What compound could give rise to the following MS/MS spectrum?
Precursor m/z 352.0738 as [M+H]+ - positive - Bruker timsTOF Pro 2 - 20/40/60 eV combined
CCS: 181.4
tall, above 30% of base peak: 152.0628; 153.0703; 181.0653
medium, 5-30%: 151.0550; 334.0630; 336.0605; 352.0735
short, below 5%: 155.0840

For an [M+H]+ ion, the uncharged species has mass 352.0738 - 1.0073 = 351.0665 Da.
formula_candidates=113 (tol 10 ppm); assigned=C20H14ClNO3; error=+0.9 ppm; rdbe=14
Which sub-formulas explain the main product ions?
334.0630 C20H13ClNO2+, loss of water (H2O)
181.0653 C13H9O+, loss of C7H6ClNO2
153.0703 C12H9+, loss of C8H6ClNO3
152.0628 C12H8+, loss of C8H7ClNO3
151.0550 C12H7+, loss of C8H8ClNO3
Possible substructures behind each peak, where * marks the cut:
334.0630 *C(=O)c1cc(NC(=O)c2ccccc2-c2ccccc2)ccc1Cl
181.0653 *C(=O)c1ccccc1-c1ccccc1
153.0703 *c1ccccc1-c1ccccc1
152.0628 *c1ccccc1-c1ccccc1
Spectrum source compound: O=C(O)c1cc(NC(=O)c2ccccc2-c2ccccc2)ccc1Cl, C20H14ClNO3.
